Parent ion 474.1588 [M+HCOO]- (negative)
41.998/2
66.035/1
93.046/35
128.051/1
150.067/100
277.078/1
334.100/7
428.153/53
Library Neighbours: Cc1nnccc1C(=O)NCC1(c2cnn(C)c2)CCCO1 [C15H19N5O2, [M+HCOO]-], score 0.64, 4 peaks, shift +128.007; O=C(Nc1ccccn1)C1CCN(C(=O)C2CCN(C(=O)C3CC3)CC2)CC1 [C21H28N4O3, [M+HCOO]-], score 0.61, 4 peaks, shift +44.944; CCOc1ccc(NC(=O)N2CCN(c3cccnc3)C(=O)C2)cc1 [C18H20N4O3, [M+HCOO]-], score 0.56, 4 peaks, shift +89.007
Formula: C24H20FN5O2
Precursor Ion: C25H21FN5O4-
Fragments: 428.153 C24H19FN5O2-, 150.067 C7H8N3O-, 93.046 C5H5N2-
Neutral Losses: CH2O2 (formic acid from the adduct) to 428.153
Smiles: C(NC(=O)Cc1cn(-c2ccccc2)nc1-c1ccc(F)cc1)C(=O)Nc1cccnc1
Instrument: Orbitrap ID-X, MSn scans merged into one pseudo-MS2
Collision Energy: merged NCE 15/20/40/60
